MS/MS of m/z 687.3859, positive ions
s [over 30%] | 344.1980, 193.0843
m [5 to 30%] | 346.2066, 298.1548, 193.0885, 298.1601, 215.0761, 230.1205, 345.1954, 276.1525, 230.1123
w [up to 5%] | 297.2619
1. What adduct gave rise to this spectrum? [2M+H]+
2. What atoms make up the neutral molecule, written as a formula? C19H25N3O3
3. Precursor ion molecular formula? C38H51N6O6+
4. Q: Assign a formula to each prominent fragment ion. 344.1980 C19H26N3O3+; 298.1548 C17H20N3O2+
5. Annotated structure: C1CCC(n2ccnc2)CN1C(=O)c1ccc(OC)c(COCC)c1
6. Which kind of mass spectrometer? Bruker timsTOF Pro 2
7. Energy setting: 20/40/60 eV combined
